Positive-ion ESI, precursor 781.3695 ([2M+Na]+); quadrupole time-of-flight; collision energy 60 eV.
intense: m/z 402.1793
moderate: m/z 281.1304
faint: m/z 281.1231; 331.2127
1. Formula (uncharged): C22H25N3O3
2. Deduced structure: NC(=O)C1CCN(C(=O)CC(NC(=O)c2ccccc2)c2ccccc2)CC1
